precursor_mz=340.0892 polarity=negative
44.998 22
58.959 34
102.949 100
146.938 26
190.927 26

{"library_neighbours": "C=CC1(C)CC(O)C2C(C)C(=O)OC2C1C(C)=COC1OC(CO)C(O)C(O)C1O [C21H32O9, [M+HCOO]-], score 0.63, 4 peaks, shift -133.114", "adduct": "[M+Cl]-", "formula": "C15H19N3O2S", "groups": "amide, thiophene, pyrazole", "smiles": "O=C(Cc1ccsc1)Nc1cnn(CC2CCCCO2)c1", "instrument": "Orbitrap ID-X, MSn scans merged into one pseudo-MS2", "collision_energy": "stepped or merged NCE 15/20/40/60"}
